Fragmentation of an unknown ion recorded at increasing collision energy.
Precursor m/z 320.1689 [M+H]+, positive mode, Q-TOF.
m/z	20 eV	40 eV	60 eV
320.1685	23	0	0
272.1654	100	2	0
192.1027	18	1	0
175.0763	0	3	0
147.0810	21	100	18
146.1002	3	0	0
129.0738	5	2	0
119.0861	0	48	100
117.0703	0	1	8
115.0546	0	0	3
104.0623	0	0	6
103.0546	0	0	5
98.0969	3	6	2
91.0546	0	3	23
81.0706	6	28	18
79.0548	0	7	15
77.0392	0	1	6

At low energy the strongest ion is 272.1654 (C17H22NO2+), but at high energy 119.0861 (C9H11+) outgrows it.
- What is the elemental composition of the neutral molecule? C18H25NO2S
- Suggested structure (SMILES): c1c(C)c(C)cc2c1OC(C(=O)NC1CCCC(SC)C1)C2
